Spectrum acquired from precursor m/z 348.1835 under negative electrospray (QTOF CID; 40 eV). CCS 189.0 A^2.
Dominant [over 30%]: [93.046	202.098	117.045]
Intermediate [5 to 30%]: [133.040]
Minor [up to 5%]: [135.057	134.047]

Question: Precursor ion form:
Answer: [M-H]-
Question: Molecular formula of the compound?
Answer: C20H23N5O
Question: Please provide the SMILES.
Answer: CCn1c(C2CCCN2CC(=O)Nc2cccnc2)nc2ccccc21
